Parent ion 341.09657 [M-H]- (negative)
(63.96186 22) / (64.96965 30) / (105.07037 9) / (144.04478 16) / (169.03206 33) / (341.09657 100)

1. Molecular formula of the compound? C18H18N2O3S
2. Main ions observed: 169.03206 C8H9O2S-, 64.96965 HO2S-, 63.96186 O2S-
3. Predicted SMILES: Cc1ccc(C)c(S(=O)(=O)NCc2ccc(-c3ccco3)nc2)c1
4. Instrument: Orbitrap ID-X
5. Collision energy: merged NCE 20/45/60
